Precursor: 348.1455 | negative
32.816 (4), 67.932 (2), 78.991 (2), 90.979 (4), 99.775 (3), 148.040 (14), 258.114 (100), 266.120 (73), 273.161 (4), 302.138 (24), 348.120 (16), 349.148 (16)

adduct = [M+HCOO]-
neutral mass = 303.1471
candidate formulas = C17H21NO4 (+0.8 ppm), C12H21F4NO3 (+5.1 ppm), C15H18FN5O (-7.4 ppm); 23 CHNOPSFCl formulas within 10 ppm
formula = C17H21NO4
fragments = 302.138 C17H20NO4-; 266.120 C17H16NO2-; 258.114 C15H16NO3-; 148.040 C8H6NO2-
groups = amide; alcohol; benzene ring
smiles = CC1CN(C(=O)C2=CC(O)C(O)C(O)C2)C1c1ccccc1
instrument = Bruker timsTOF Pro 2
collision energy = 20 eV
ccs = 179.5
